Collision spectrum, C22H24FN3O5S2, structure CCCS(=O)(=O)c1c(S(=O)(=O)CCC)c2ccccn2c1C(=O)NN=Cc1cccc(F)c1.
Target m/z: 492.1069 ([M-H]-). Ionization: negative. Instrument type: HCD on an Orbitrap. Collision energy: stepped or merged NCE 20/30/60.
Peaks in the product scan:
48.9748 / 7 HOS-; 63.9618 / 43 O2S-; 73.0288 / 7; 89.0390 / 26 C7H5-; 105.0009 / 25 C3H5O2S-; 107.0168 / 11 C3H7O2S-; 109.0451 / 7; 116.0499 / 17; 135.0355 / 4; 137.0515 / 71 C7H6FN2-; 158.0964 / 11; 180.0114 / 82; 222.0584 / 39 C11H12NO2S-; 232.0062 / 5; 247.0295 / 8; 264.1056 / 13; 286.0207 / 22 C11H12NO4S2-; 328.0678 / 75 C14H18NO4S2-; 354.0471 / 100 C15H16NO5S2-; 492.1078 / 19 C22H23FN3O5S2-
